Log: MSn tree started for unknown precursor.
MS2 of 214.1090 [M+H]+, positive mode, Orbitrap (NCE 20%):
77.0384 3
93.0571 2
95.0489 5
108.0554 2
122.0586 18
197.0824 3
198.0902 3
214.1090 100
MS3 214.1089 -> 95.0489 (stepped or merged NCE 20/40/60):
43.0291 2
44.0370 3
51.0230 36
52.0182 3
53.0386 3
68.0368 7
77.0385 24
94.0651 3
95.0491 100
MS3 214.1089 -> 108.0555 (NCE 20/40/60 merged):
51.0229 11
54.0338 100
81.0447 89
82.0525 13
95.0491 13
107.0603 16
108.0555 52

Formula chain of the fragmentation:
C11H12N5+ -(C6H6N2)-> C5H6N3+
Question: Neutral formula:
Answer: C11H11N5
Question: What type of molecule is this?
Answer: Aminopyridines and derivatives
Question: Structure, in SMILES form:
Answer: Nc1ccc(N=Nc2ccccc2)c(N)n1
Question: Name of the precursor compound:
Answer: phenazopyridine
